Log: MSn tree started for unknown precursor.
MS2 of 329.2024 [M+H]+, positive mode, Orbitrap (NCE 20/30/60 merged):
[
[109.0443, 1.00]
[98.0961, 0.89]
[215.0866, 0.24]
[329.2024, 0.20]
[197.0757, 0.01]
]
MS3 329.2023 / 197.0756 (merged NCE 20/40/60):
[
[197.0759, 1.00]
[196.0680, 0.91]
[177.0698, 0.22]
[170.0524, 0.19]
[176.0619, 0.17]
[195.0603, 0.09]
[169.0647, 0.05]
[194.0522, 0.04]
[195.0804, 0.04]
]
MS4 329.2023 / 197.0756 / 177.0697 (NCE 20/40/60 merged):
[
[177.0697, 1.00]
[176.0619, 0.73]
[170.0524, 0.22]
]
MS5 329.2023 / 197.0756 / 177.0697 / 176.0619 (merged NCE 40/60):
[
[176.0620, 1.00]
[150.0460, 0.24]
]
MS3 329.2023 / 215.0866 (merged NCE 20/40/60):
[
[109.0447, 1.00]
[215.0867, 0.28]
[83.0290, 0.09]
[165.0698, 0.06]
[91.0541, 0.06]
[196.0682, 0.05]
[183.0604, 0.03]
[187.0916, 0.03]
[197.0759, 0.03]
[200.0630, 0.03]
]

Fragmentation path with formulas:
C20H26FN2O+, minus C6H16N2O gives C14H10F+, minus FH gives C14H9+, minus H gives C14H8+
C20H26FN2O+, minus C6H14N2 gives C14H12FO+
{"formula": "C20H25FN2O", "smiles": "Fc1ccccc1COc1ccccc1CNCC1CCNCC1"}
